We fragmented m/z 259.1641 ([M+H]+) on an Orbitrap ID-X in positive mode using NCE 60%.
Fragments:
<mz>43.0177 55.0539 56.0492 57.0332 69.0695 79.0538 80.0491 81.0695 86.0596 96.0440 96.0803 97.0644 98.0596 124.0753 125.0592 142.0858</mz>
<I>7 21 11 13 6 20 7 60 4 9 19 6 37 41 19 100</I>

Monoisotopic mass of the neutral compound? 258.1580. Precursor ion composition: C12H23N2O4+. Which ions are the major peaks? 142.0858 C7H12NO2+, 124.0753 C7H10NO+, 98.0596 C5H8NO+, 81.0695 C6H9+, 55.0539 C4H7+. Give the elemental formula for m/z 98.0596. C5H8NO+. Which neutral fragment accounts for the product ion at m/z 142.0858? C5H11NO2. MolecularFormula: C12H22N2O4. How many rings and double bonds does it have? 3. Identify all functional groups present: lactam; alcohol; carbamate. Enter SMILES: C1(=O)NCCC1CC(CO)NC(=O)OC(C)(C)C.
